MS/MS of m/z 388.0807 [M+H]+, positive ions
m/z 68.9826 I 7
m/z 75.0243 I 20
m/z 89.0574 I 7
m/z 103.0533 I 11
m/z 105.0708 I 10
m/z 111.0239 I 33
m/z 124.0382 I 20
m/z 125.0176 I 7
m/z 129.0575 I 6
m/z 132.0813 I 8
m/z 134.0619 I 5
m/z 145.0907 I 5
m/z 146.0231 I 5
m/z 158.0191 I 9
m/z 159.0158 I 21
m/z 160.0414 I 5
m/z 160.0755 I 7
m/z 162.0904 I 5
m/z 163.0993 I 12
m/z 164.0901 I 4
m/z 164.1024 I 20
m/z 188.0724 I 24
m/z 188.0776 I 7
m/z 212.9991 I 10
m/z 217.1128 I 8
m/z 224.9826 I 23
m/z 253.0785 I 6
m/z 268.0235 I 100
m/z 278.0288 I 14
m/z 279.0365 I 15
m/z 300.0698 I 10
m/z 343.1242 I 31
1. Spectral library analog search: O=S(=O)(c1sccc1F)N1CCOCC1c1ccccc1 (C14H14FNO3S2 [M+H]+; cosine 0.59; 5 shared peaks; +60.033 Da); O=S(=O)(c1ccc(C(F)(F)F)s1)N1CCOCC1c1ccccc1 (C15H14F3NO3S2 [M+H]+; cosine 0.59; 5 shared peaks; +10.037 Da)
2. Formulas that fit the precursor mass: C17H16F3NO4S (-4.6 ppm), C12H16F3N3O6S (+5.8 ppm), C12H17Cl2F6N3 (+7.9 ppm); 166 CHNOPSFCl formulas within 10 ppm
3. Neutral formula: C17H16F3NO4S
4. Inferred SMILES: O=S(=O)(c1ccccc1OC(F)(F)F)N1CCOCC1c1ccccc1
5. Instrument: Bruker timsTOF Pro 2
6. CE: 20/40/60 eV combined
7. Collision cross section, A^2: 182.7
